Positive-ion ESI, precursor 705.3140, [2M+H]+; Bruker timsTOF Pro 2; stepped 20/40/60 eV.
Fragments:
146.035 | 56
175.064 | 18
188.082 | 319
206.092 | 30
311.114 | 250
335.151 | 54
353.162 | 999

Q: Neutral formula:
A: C19H20N4O3
Q: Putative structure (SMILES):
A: CC(C)n1ncc2cc(C(=O)NCC(C(=O)O)c3ccccc3)cnc21
